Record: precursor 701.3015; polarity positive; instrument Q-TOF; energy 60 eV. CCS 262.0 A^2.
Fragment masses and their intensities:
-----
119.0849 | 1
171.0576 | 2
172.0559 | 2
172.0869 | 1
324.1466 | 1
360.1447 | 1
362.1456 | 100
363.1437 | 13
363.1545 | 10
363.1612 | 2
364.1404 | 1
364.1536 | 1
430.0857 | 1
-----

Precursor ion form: [2M+Na]+. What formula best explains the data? C17H20F3N3O. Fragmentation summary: 362.1456 C17H20F3N3NaO+. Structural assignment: CN(C(=O)Cc1n[nH]c2ccccc12)C1CCC(C(F)(F)F)CC1.
